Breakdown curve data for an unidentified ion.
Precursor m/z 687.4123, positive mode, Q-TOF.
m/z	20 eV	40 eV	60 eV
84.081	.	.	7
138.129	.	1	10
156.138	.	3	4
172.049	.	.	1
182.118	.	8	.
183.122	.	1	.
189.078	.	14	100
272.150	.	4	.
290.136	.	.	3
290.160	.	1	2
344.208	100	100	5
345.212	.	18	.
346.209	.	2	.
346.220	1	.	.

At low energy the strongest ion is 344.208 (C18H26N5O2+), but at high energy 189.078 (C9H9N4O+) outgrows it.
1. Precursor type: [2M+H]+
2. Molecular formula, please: C18H25N5O2
3. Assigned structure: Cc1nn(C)c2ncc(NC(=O)N3CCC(OC4CCC4)CC3)cc12
